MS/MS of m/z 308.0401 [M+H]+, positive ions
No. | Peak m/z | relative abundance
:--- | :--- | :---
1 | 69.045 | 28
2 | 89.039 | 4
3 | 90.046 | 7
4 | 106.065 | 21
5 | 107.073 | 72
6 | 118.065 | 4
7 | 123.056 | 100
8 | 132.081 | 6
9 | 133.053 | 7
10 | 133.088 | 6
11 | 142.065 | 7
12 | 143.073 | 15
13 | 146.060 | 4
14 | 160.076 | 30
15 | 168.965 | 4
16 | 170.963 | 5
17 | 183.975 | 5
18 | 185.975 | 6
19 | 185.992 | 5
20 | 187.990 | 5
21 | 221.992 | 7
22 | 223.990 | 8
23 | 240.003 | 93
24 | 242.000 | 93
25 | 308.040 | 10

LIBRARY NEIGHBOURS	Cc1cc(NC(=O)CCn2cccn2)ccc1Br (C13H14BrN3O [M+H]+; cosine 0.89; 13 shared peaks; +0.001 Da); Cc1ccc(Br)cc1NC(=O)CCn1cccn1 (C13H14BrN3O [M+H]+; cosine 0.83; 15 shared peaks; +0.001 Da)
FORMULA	C13H14BrN3O
GROUPS	amide, benzene ring, pyrazole, aryl bromide
SMILES	Cc1cc(Br)ccc1NC(=O)CCn1cccn1
NAME	N-(4-bromo-2-methylphenyl)-3-(1H-pyrazol-1-yl)propanamide
INSTRUMENT	Bruker timsTOF Pro 2
COLLISION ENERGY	20/40/60 eV combined
CCS	163.8
